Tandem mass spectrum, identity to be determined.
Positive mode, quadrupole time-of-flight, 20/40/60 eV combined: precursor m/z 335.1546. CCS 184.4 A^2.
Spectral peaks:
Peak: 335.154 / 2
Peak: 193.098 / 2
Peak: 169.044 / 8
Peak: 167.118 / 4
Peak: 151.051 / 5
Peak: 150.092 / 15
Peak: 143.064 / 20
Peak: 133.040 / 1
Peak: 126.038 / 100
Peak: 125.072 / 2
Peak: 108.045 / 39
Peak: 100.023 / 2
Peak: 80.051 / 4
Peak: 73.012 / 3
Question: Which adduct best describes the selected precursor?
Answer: [M+H]+
Question: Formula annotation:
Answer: C16H22N4O2S
Question: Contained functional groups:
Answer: urea; pyridine; thiazole
Question: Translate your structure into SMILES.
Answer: CCCOc1ccc(CNC(=O)NC(C)c2nc(C)cs2)cn1
Question: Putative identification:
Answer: 3-[1-(4-methyl-1,3-thiazol-2-yl)ethyl]-1-[(6-propoxypyridin-3-yl)methyl]urea
